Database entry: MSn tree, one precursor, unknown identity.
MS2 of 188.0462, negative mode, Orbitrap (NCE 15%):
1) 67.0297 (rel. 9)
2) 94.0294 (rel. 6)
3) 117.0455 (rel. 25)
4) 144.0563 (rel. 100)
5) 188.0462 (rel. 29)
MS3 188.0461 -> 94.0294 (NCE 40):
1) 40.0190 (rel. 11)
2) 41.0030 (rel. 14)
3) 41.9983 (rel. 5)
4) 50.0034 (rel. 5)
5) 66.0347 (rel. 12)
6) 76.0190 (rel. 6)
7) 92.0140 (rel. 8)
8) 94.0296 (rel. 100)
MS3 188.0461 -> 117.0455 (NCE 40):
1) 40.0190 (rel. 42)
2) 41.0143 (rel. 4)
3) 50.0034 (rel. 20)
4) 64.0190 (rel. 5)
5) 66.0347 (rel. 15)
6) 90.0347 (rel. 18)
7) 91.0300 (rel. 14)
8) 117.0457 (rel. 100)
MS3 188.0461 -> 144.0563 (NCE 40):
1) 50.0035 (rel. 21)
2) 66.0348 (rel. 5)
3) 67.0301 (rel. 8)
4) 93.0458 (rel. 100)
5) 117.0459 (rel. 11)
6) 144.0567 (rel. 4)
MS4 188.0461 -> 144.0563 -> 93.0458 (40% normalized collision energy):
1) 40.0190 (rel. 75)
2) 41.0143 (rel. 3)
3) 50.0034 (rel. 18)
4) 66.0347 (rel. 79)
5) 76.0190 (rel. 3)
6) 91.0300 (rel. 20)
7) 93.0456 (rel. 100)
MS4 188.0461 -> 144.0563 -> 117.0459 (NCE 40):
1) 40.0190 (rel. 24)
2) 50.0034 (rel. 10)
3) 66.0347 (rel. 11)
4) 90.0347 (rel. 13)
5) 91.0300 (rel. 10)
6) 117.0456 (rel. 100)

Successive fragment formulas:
C9H6N3O2- -(C4H2N2O)-> C5H4NO-
C9H6N3O2- -(CO2)-> C8H6N3- -(C3HN)-> C5H5N2-
C9H6N3O2- -(CO2)-> C8H6N3- -(CHN)-> C7H5N2-
Adduct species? [M-H]-. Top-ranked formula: C9H7N3O2. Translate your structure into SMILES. O=C(O)c1ccc(-n2cccn2)nc1.
